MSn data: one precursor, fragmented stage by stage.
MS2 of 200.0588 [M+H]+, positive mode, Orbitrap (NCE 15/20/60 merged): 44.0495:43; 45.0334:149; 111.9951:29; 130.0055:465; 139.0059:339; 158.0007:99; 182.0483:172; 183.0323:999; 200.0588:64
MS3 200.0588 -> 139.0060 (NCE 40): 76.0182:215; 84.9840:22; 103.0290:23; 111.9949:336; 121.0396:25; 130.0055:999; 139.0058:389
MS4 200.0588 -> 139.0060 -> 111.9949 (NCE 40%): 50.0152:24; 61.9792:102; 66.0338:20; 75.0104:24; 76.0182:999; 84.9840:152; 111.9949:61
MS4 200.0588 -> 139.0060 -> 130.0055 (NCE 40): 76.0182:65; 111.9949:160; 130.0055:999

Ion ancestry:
C8H11ClN3O+ -(C2H7NO)-> C6H4ClN2+ -(CHN)-> C5H3ClN+
FORMULA	C8H10ClN3O
NAME	Lazabemide
SMILES	NCCNC(=O)c1ccc(Cl)cn1
